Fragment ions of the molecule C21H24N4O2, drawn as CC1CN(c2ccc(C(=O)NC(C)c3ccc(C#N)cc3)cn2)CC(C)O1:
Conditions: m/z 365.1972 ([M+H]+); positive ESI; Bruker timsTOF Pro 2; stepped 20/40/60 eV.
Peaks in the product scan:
mz 365.198 abund 1.00 "C21H25N4O2+"
mz 307.156 abund 0.31 "C18H19N4O+"
mz 178.098 abund 0.27 "C9H12N3O+"
mz 121.040 abund 0.11 "C6H5N2O+"
mz 135.092 abund 0.11 "C8H11N2+"
mz 130.065 abund 0.10 "C9H8N+"
mz 347.186 abund 0.09 "C21H23N4O+"
mz 133.077 abund 0.08 "C8H9N2+"
